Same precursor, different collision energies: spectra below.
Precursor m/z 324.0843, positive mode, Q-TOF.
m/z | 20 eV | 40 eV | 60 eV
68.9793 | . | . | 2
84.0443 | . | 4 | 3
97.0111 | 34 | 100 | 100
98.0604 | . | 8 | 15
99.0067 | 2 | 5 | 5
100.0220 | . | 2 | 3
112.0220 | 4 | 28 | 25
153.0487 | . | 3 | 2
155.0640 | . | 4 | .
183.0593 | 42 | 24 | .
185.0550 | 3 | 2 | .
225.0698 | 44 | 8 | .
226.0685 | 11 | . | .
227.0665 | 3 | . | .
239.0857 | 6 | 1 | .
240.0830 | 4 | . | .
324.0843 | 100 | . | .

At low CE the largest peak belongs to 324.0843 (C14H18N3O2S2+); by high CE, 97.0111 (C5H5S+) is largest.
- Which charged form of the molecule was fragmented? [M+H]+
- Annotated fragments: 225.0698 C10H13N2O2S+, 183.0593 C8H11N2OS+, 112.0220 C5H6NS+, 98.0604 C5H8NO+, 97.0111 C5H5S+
- Formula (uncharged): C14H17N3O2S2
- 2D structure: O=C(CN1CCOC(c2nccs2)C1)NCc1cccs1
